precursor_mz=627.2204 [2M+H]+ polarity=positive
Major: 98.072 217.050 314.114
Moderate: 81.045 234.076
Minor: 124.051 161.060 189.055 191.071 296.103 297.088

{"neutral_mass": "313.1063", "formula": "C16H15N3O4", "fragments": "314.114 C16H16N3O4+; 234.076 C12H12NO4+; 217.050 C12H9O4+; 98.072 C4H8N3+; 81.045 C4H5N2+", "groups": "amide; methoxy; benzene ring; pyrazole", "name": "2-(7-methoxy-2-oxo-2H-chromen-4-yl)-N-[(1H-pyrazol-3-yl)methyl]acetamide", "smiles": "COc1ccc2c(CC(=O)NCc3cc[nH]n3)cc(=O)oc2c1", "instrument": "Bruker timsTOF Pro 2", "collision_energy": "20/40/60 eV combined", "ccs": "224.7"}
